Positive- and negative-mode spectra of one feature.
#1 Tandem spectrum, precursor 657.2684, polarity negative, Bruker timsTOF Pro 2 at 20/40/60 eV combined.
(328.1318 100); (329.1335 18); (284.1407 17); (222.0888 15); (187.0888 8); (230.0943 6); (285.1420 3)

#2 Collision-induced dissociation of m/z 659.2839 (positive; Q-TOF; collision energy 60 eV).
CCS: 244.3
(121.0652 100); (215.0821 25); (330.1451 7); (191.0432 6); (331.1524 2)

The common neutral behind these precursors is 329.1378 from 657.2684 as [2M-H]-, 329.1383 from 659.2839 as [2M+H]+.
Neutral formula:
C17H19N3O4
Which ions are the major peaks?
from the [2M-H]- precursor, 328.1318 C17H18N3O4-, 284.1407 C16H18N3O2-, 230.0943 C12H12N3O2-, 222.0888 C10H12N3O3-, 187.0888 C11H11N2O-
Give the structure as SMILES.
COc1ccc(Cn2cc(C(=O)N3CCC(C(=O)O)C3)cn2)cc1
Give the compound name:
1-{1-[(4-methoxyphenyl)methyl]-1H-pyrazole-4-carbonyl}pyrrolidine-3-carboxylic acid
